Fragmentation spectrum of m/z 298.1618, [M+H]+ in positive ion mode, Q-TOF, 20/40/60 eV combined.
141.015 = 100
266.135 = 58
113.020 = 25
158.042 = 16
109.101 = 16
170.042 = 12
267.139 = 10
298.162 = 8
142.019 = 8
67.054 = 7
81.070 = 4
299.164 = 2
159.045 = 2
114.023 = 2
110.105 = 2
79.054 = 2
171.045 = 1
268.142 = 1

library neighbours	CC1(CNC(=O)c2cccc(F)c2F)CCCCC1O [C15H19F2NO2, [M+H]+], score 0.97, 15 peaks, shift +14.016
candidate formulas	C11H19N7O3 (-1.4 ppm), C16H21F2NO2 (+1.6 ppm), C10H23N3O7 (+3.1 ppm), C8H20FN7O4 (-5.2 ppm), C9H24N5O4P (-7.0 ppm); 20 CHNOPSFCl formulas within 10 ppm
formula	C16H21F2NO2
fragments	266.135 C15H18F2NO+; 158.042 C7H6F2NO+; 141.015 C7H3F2O+; 113.020 C6H3F2+; 109.101 C8H13+
smiles	c1cc(F)c(C(=O)NCC2(CCOC)CCCC2)cc1F
